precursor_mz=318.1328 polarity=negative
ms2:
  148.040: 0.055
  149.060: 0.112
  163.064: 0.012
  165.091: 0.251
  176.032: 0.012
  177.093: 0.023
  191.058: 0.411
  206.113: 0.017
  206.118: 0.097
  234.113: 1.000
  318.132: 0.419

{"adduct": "[M-H]-", "formula": "C15H20F3NO3", "fragments": "234.113 C13H16NO3-; 191.058 C10H9NO3-; 165.091 C10H13O2-", "smiles": "COc1cc(C(C)NC(=O)CC(F)(F)F)ccc1OC(C)C", "instrument": "Bruker timsTOF Pro 2", "collision_energy": "20 eV", "ccs": "176.3"}
